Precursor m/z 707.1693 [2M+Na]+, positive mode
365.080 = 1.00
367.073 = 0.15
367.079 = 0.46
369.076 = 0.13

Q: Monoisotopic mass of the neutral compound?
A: 342.0902
Q: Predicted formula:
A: C16H20Cl2N2O2
Q: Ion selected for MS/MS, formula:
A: C32H40Cl4N4NaO4+
Q: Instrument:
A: Bruker timsTOF Pro 2
Q: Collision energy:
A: stepped 20/40/60 eV
Q: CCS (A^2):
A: 254.2
